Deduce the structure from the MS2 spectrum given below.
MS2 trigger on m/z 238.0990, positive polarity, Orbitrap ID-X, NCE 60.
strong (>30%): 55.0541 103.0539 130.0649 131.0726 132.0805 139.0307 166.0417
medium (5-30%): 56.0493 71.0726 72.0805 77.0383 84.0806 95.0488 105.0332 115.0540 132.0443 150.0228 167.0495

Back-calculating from [M+H-H2O]+, 238.0990 + 17.0033 yields a neutral mass of 255.1023 Da.
5 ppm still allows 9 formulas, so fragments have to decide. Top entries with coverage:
C12H18NO3P -0.6 ppm, 100%
C13H18ClNO2 -1.2 ppm, 100%
C11H14FN3O3 +1.4 ppm, 73%
C8H15F2N3O4 -3.0 ppm, 45%
C6H15ClFN7O +4.8 ppm, 85%
Same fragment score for C13H18ClNO2 and C12H18NO3P; reported formula C13H18ClNO2 (error -1.2 ppm, RDBE 5).
Main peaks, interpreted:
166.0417 C9H9ClN+, loss of C4H8O
139.0307 C8H8Cl+, loss of C5H9NO
131.0726 C9H9N+, loss of C4H8ClO
130.0649 C9H8N+, loss of C4H9ClO
103.0539 C8H7+, loss of C5H10ClNO
The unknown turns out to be Radafaxine; its formula is C13H18ClNO2 and its SMILES is CC1NC(C)(C)COC1(O)c1cccc(Cl)c1.
Class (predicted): Organoheterocyclic compounds / Oxazinanes
